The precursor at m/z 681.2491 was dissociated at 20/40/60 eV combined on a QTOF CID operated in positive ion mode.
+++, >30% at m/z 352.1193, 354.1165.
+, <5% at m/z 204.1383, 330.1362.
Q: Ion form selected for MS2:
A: [2M+Na]+
Q: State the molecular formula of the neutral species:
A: C18H20ClN3O
Q: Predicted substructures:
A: amide; benzene ring; pyrazole; aryl chloride
Q: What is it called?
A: N-[(1R,2S)-2-(4-chlorophenyl)cyclopropyl]-3-cyclobutyl-1-methyl-1H-pyrazole-4-carboxamide
Q: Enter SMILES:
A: Cn1cc(C(=O)NC2CC2c2ccc(Cl)cc2)c(C2CCC2)n1
